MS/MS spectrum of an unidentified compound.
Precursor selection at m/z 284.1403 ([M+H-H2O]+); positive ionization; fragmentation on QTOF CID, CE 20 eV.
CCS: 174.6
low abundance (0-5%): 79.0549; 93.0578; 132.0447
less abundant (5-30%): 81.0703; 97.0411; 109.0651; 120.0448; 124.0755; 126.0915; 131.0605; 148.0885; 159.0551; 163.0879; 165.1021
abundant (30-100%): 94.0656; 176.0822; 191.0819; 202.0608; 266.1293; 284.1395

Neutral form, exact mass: 301.1426. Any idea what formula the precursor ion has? C16H18N3O2+. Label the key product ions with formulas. 266.1293 C16H16N3O+; 202.0608 C10H8N3O2+; 191.0819 C10H11N2O2+; 176.0822 C9H10N3O+; 94.0656 C6H8N+. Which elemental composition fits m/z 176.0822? C9H10N3O+. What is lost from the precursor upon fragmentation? H2O (water) to 266.1293. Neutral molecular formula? C16H19N3O3. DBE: 9. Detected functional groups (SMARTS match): amide, alcohol, benzene ring. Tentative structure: O=C(Cc1noc(CC2(O)CCCC2)n1)Nc1ccccc1.
